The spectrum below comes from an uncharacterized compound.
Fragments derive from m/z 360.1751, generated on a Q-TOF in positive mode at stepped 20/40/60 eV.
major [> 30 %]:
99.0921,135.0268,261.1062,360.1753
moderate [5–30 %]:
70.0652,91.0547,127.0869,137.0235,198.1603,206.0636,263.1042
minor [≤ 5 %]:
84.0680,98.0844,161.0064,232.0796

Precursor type [M+H]+; M(neutral) = 360.1751 - 1.0073 = 359.1678 Da.
Formula: C19H25N3O2S, +3.0 ppm, RDBE 9 (one of 64 candidates at 10 ppm).
Interpreting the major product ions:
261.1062 C14H17N2OS+, loss of C5H9NO
198.1603 C10H20N3O+, loss of C9H6OS
135.0268 C8H7S+, loss of C11H19N3O2
99.0921 C5H11N2+, loss of C14H15NO2S
91.0547 C7H7+, loss of C12H19N3O2S; benzyl/tropylium
Fragmentation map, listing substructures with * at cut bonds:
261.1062 *CN1CCN(C(=O)C2Cc3ccccc3S2)CC1
198.1603 *N1CCN(CC(=O)N2CCCC2)CC1
135.0268 *C1Cc2ccccc2S1
99.0921 *CN1CCN(*)CC1
The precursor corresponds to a C19H25N3O2S species with structure O=C(CN1CCN(C(=O)C2Cc3ccccc3S2)CC1)N1CCCC1.
